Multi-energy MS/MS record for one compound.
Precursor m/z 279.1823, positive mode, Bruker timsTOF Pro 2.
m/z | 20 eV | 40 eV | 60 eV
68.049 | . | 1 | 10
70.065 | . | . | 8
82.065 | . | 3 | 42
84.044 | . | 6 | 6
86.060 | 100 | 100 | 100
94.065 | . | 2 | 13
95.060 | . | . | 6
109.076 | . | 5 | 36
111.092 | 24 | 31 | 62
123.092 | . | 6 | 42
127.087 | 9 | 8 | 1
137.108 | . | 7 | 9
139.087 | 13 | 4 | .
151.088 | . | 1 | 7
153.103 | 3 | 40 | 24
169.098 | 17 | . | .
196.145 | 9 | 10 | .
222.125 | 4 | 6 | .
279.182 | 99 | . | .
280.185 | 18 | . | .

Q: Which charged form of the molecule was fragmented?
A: [M+H]+
Q: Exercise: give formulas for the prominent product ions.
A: 169.098 C8H13N2O2+; 153.103 C8H13N2O+; 139.087 C7H11N2O+; 123.092 C7H11N2+; 111.092 C6H11N2+; 109.076 C6H9N2+; 94.065 C6H8N+; 86.060 C4H8NO+
Q: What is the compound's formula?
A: C14H22N4O2
Q: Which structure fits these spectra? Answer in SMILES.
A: O1CCN(C(=O)NC2CC2)C(c2c(C)nn(C)c2C)C1
